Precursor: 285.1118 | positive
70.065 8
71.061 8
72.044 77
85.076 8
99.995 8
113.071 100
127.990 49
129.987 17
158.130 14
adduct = [M+H]+
formula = C12H17ClN4O2
precursor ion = C12H18ClN4O2+
fragments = 158.130 C7H16N3O+, 127.990 C5H3ClNO+, 113.071 C5H9N2O+, 85.076 C4H9N2+, 72.044 C3H6NO+
smiles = CN(C)C(=O)N1CCN(C(=O)c2cc(Cl)c[nH]2)CC1
instrument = Bruker timsTOF Pro 2
collision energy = 40 eV
ccs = 160.3
